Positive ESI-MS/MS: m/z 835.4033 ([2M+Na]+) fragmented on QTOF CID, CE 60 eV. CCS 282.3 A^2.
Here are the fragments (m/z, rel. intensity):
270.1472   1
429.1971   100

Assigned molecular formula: C22H28F2N2O3.
